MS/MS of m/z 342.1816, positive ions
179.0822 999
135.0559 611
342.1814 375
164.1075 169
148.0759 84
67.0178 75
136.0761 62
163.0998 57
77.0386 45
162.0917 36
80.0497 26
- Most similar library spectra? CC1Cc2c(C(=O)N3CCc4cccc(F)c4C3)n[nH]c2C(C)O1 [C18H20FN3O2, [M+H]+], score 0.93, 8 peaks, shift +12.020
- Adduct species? [M+H]+
- Formula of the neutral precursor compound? C19H23N3O3
- Parent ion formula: C19H24N3O3+
- Assigned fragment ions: 179.0822 C9H11N2O2+; 164.1075 C10H14NO+; 163.0998 C10H13NO+; 148.0759 C9H10NO+; 136.0761 C8H10NO+; 135.0559 C7H7N2O+; 77.0386 C6H5+; 67.0178 C4H3O+
- What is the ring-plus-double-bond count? 10
- Tentative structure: COc1ccc2c(c1)CCCN2C(=O)c1n[nH]c2c1CC(C)OC2C
- Instrument: Bruker timsTOF Pro 2
- CE: stepped 20/40/60 eV
- Collision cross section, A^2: 185.7
